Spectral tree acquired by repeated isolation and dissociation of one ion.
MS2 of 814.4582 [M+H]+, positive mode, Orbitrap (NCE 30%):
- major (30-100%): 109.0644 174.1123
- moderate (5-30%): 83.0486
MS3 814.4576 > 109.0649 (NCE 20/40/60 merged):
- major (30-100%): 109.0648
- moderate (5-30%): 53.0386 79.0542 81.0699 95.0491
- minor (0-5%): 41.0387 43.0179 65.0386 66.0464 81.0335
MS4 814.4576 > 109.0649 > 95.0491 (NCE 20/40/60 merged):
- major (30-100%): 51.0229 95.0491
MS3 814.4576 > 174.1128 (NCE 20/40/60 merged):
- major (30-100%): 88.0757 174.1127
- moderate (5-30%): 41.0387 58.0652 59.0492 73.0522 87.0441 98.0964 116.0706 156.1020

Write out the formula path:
C41H68NO15+ -(C34H59NO14)-> C7H9O+ -(CH2)-> C6H7O+
C41H68NO15+ -(C33H52O12)-> C8H16NO3+
formula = C41H67NO15
name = Midecamycin
smiles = CCC(=O)OC1CC(=O)OC(C)CC=CC=CC(O)C(C)CC(CC=O)C(OC2OC(C)C(OC3CC(C)(O)C(OC(=O)CC)C(C)O3)C(N(C)C)C2O)C1OC
